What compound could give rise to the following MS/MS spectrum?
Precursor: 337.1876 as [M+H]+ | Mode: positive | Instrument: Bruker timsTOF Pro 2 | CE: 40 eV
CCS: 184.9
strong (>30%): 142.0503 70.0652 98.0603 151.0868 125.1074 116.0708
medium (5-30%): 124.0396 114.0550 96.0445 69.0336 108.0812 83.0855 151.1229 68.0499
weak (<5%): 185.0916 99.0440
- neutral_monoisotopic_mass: 336.1798
- What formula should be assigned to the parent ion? C16H25N4O4+
- Precursor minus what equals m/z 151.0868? C8H14N2O3
- Key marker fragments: 70.0652 = pyrrolinium (proline/pyrrolidine immonium)
- Best-fit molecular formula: C16H24N4O4
- Structural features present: carboxylic acid, urea, pyrrolidine
- SMILES: CC(NC(=O)N1CCC(C(=O)O)C1)c1nc(C2CCCCC2)no1
